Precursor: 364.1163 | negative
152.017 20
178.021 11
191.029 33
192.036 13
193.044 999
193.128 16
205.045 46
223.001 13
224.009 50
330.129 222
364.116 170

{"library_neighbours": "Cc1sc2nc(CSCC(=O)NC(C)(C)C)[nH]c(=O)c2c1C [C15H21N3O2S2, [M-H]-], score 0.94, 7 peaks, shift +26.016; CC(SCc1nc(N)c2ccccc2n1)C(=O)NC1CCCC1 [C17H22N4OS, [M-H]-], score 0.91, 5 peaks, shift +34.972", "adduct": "[M-H]-", "formula": "C17H23N3O2S2", "smiles": "Cc1sc2nc(CSCC(=O)NC3CCCCC3)[nH]c(=O)c2c1C", "instrument": "Bruker timsTOF Pro 2", "collision_energy": "20/40/60 eV combined", "ccs": "189.1"}
